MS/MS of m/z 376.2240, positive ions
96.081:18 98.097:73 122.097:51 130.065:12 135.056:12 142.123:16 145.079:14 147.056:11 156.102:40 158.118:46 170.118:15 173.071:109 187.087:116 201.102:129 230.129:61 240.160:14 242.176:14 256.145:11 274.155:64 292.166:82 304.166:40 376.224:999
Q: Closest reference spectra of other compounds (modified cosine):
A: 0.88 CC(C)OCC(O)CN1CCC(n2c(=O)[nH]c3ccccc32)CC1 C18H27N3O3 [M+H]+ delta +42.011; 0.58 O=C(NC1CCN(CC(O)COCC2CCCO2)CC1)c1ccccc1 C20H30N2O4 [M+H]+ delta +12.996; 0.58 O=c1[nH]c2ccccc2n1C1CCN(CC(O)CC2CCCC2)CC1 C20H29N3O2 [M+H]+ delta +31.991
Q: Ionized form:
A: [M+H]+
Q: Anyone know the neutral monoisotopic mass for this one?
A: 375.2158
Q: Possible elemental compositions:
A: C23H28F3N (-1.8 ppm), C20H29N3O4 (+2.4 ppm), C25H29NO2 (-8.3 ppm); 38 CHNOPSFCl formulas within 10 ppm
Q: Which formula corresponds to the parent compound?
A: C20H29N3O4
Q: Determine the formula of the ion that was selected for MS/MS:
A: C20H30N3O4+
Q: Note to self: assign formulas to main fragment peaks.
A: 292.166 C15H22N3O3+, 274.155 C15H20N3O2+, 230.129 C13H16N3O+, 201.102 C12H13N2O+, 187.087 C11H11N2O+, 173.071 C10H9N2O+, 122.097 C8H12N+, 98.097 C6H12N+
Q: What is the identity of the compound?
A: 1-{1-[2-hydroxy-3-(oxan-4-yloxy)propyl]piperidin-4-yl}-2,3-dihydro-1H-1,3-benzodiazol-2-one
Q: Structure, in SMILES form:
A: O=c1[nH]c2ccccc2n1C1CCN(CC(O)COC2CCOCC2)CC1
Q: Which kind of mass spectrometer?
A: Bruker timsTOF Pro 2
Q: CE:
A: 20/40/60 eV combined
Q: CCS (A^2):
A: 194.8
